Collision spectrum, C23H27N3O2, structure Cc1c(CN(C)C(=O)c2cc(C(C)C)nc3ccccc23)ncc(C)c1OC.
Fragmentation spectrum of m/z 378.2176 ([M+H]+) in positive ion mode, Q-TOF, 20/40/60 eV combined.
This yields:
>30% | 170.097 [C12H12N+]	378.218 [C23H28N3O2+]
5-30% | 93.070	120.081 [C8H10N+]	128.050 [C9H6N+]	150.092 [C9H12NO+]	172.112 [C12H14N+]	198.092 [C13H12NO+]
